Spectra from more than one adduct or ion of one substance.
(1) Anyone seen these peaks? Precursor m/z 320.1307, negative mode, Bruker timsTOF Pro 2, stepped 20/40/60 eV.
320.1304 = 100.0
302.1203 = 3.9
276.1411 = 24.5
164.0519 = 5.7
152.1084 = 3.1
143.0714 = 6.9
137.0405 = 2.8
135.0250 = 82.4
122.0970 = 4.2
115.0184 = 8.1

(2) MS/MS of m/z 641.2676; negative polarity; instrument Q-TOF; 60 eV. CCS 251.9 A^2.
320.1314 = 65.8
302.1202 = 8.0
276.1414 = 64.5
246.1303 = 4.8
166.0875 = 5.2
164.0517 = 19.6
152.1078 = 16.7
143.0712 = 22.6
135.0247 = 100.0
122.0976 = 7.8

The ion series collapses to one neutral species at 321.1380 from 320.1307 as [M-H]-; 321.1374 from 641.2676 as [2M-H]-.
Question: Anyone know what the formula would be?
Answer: C17H20FNO4
Question: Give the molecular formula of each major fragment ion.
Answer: from the [2M-H]- precursor, 302.1202 C17H17FNO3-, 164.0517 C9H7FNO-, 152.1078 C9H14NO-, 143.0712 C7H11O3-, 135.0247 C8H4FO-
Question: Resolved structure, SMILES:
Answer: O=C(O)C(CNCc1cc2cc(F)ccc2o1)C1CCOCC1
